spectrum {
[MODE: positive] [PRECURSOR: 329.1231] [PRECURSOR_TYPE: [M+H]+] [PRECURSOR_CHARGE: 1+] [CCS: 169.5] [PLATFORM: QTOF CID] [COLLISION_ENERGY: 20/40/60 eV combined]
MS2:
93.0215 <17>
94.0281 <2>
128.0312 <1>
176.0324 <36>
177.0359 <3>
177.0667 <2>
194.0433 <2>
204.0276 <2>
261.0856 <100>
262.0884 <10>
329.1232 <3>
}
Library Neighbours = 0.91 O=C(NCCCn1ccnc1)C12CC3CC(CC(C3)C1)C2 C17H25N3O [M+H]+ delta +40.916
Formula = C14H15F3N4O2
Precursor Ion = C14H16F3N4O2+
Smiles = CN(CCn1cccn1)C(=O)c1cccc(OCC(F)(F)F)n1
